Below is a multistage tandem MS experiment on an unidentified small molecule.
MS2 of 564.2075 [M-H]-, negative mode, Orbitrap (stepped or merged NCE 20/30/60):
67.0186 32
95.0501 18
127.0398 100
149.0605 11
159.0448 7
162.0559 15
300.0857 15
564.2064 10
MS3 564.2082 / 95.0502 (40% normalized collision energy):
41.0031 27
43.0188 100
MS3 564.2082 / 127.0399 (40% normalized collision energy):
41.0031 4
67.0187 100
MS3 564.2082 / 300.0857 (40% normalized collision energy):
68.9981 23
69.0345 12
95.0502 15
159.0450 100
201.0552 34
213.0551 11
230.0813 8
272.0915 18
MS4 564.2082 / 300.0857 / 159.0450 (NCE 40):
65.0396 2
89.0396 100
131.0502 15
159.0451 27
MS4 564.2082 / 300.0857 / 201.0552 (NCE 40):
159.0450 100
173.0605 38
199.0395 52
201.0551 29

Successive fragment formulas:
C27H34NO12-, minus C21H27NO11 gives C6H7O-
C27H34NO12-, minus C21H27NO9 gives C6H7O3-
C27H34NO12-, minus C14H18NO4 gives C13H16O8-, minus C3H9O6 gives C10H7O2-
C27H34NO12-, minus C14H18NO4 gives C13H16O8-, minus CH7O5 gives C12H9O3-
Neutral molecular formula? C27H35NO12
Anyone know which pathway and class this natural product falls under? Alkaloids > Tyrosine alkaloids
Compound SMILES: C=CC1C(OC2OC(CO)C(O)C(O)C2O)OC=C(C(=O)OC)C1CC1c2cc(O)c(O)cc2CCN1C(C)=O
Best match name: Ipecoside
